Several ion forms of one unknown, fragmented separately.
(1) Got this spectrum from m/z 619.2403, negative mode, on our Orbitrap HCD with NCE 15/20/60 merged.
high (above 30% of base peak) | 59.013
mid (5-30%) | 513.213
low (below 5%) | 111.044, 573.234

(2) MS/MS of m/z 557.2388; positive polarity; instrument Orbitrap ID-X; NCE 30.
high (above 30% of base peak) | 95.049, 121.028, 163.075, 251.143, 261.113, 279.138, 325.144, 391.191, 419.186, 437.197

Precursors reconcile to 574.2421 from 619.2403 as [M+HCOO]-; 574.2421 from 557.2388 as [M+H-H2O]+.
FORMULA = C30H38O11
FRAGMENTS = from the [M+HCOO]- precursor, 573.234 C30H37O11-; 513.213 C28H33O9-; 59.013 C2H3O2-
CLASS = Lipids and lipid-like molecules > Prenol lipids
NAME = Isochuanliansu
SMILES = CC(=O)OC1CC(O)C23COC(O)C1(C)C2CC(O)C1(C)C2C(=O)CC(c4ccoc4)C2(C)C(OC(C)=O)C(=O)C13
MAIN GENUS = Melia
